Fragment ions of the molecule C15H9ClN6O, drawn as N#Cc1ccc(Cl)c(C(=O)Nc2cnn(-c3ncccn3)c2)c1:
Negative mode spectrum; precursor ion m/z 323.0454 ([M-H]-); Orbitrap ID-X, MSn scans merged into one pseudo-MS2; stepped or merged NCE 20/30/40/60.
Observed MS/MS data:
135.995  100 "C7H3ClN-"
323.044  35 "C15H8ClN6O-"
108.020  14 "C4H2N3O-"
159.030  8
186.042  6 "C8H4N5O-"
160.062  4 "C7H6N5-"
287.068  2 "C15H7N6O-"
